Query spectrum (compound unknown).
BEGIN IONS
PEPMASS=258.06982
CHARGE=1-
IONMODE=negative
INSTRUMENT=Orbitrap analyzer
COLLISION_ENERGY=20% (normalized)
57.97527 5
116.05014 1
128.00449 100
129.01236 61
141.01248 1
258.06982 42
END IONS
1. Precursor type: [M-H]-
2. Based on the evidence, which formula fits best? C13H13N3OS
3. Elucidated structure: CN1C(=O)C(Cc2c[nH]c3ccccc23)NC1=S
4. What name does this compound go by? Necrostatin-1
